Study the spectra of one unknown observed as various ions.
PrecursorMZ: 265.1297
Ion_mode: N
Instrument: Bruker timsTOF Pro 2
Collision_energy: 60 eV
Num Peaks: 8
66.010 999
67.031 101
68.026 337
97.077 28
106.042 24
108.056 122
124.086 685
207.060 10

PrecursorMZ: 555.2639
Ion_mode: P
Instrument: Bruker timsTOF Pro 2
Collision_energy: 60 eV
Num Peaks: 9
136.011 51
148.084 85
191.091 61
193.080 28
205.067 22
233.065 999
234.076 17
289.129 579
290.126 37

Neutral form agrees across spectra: 266.1370 from 265.1297 as [M-H]-; 266.1373 from 555.2639 as [2M+Na]+.
Formula: C12H18N4O3
Fragments: from the [2M+Na]+ precursor, 233.065 C8H10N4NaO3+, 191.091 C7H12N4NaO+, 148.084 C6H11N3Na+
Smiles: CC(C)(C)n1cnc(C(=O)NCC2(C(=O)O)CC2)n1
